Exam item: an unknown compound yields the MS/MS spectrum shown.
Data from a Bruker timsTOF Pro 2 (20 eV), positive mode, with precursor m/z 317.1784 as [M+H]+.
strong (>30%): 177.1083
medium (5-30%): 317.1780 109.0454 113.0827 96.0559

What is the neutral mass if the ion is [M+H]+? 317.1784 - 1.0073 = 316.1711 Da.
Elemental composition C17H21FN4O (+3.7 ppm, RDBE 9), picked from 24 formulas within 10 ppm.
Identify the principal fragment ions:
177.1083 C12H14F+, loss of C5H8N4O
113.0827 C4H9N4+, loss of C13H13FO
109.0454 C7H6F+, loss of C10H16N4O; fluorobenzyl
96.0559 C4H6N3+, loss of C13H16FNO
The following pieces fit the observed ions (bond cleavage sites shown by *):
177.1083 *C1(c2ccc(F)cc2)CCCCC1
113.0827 *NC(C)c1nc[nH]n1
96.0559 *C(C)c1nc[nH]n1
Result: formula C17H21FN4O, SMILES C1CCCC(C(=O)NC(C)c2nc[nH]n2)(c2ccc(F)cc2)C1
